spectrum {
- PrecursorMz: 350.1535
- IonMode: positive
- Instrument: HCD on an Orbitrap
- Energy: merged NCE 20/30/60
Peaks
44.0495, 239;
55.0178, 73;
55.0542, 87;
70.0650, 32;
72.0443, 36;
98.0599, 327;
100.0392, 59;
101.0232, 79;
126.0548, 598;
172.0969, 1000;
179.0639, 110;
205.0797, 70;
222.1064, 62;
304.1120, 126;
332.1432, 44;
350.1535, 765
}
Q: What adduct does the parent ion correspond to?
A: [M+H]+
Q: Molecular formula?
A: C17H23N3O3S
Q: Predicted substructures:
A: ester, amide, thiophene, pyrazole
Q: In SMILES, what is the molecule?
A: CCOC(=O)CCC(=O)NCCn1nc(C)c(-c2ccsc2)c1C
